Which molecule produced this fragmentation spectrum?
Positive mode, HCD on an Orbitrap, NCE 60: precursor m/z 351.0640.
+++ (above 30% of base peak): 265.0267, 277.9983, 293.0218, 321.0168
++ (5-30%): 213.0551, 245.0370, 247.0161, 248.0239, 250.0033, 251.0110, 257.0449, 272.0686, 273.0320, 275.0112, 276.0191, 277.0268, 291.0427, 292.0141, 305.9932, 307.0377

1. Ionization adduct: [M+H]+
2. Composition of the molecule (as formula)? C17H15ClO6
3. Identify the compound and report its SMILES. COC1=CC(=O)C=C(C)C12Oc1c(Cl)c(OC)cc(OC)c1C2=O
4. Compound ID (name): Dehydrogriseofulvin
5. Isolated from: Penicillium concentricum
